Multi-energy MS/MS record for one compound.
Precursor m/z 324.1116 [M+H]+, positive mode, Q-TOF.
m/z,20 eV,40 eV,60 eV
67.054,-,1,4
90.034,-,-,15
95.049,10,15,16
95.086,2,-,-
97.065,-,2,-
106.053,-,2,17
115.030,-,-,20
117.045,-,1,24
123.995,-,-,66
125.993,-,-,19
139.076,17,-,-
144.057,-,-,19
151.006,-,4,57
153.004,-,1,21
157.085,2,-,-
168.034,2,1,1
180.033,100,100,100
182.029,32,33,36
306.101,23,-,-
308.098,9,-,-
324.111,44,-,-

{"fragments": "306.101 C15H17ClN3O2+, 180.033 C8H7ClN3+, 151.006 C7H4ClN2+, 139.076 C8H11O2+, 123.995 C6H3ClN+, 117.045 C7H5N2+, 115.030 C7H3N2+, 106.053 C6H6N2+", "formula": "C15H18ClN3O3", "smiles": "Cc1nc(NCC(C(=O)O)C2CCOCC2)c(Cl)cc1C#N", "name": "3-[(3-chloro-5-cyano-6-methylpyridin-2-yl)amino]-2-(oxan-4-yl)propanoic acid"}
